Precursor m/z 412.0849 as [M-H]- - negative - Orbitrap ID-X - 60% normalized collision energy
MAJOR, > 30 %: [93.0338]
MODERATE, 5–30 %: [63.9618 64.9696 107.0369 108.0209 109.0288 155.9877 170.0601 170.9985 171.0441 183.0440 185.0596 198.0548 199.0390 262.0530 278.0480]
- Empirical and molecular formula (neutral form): C21H19NO6S
- Assign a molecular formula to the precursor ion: C21H18NO6S-
- Determine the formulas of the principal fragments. 262.0530 C13H12NO3S-; 185.0596 C12H9O2-; 109.0288 C6H5O2-; 93.0338 C6H5O-; 64.9696 HO2S-
- Assigned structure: COc1ccccc1Oc1ccc(S(=O)(=O)NCc2ccc(C(=O)O)cc2)cc1
